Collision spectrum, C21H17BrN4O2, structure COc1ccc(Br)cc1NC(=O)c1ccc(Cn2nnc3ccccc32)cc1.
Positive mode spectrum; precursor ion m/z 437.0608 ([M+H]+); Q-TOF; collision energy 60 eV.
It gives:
89.0394 295 C7H5+
90.0472 999 C7H6+
93.0582 45 C6H7N+
118.0420 701 C6H4N3+
168.0814 35
179.0739 34 C13H9N+
180.0815 23 C13H10N+
196.0767 115 C13H10NO+
210.0919 34 C14H12NO+
211.0992 58
224.0715 137 C14H10NO2+
238.0867 29 C15H12NO2+
239.0943 22
273.9875 37 C13H9BrNO+
274.9957 80
286.9945 20
290.0194 23 C14H13BrNO+
Ion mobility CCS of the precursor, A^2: 208.3
